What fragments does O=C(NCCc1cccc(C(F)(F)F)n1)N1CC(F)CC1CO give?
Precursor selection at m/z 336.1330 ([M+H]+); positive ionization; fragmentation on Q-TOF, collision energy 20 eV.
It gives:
102.072=0.038 = C5H9FN+
120.082=0.716 = C5H11FNO+
146.062=0.041 = C6H9FNO2+
174.053=0.077 = C8H7F3N+
191.079=0.080 = C8H10F3N2+
217.059=1.000 = C9H8F3N2O+
336.133=0.288 = C14H18F4N3O2+
